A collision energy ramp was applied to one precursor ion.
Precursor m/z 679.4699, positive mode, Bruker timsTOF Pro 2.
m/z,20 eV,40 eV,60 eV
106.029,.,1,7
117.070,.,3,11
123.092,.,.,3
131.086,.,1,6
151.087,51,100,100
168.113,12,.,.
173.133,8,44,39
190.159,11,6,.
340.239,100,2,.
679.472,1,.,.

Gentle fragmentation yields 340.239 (C21H30N3O+) as the main ion, while stronger fragmentation makes 151.087 (C8H11N2O+) the main ion.
adduct	[2M+H]+
fragments	340.239 C21H30N3O+, 190.159 C13H20N+, 173.133 C13H17+, 168.113 C8H14N3O+, 151.087 C8H11N2O+, 117.070 C9H9+
formula	C21H29N3O
smiles	CN(C)C(=O)c1ccc(CNC2CC(C)(C)CCc3ccccc32)[nH]1
